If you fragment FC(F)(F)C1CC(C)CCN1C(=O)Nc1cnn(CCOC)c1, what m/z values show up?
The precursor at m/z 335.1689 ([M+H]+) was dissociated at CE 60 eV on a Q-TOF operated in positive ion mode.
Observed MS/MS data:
tall, over 30%: [81.0454 / 98.0216 / 109.0402 / 110.0362 / 136.0510]
medium, 5 to 30%: [82.0291 / 93.0453 / 108.0327 / 108.0559 / 118.0410 / 152.0684 / 166.0847 / 168.0773 / 168.0994]
short, up to 5%: [66.0344 / 77.0200 / 78.0156 / 106.0459 / 111.0610 / 132.0625]
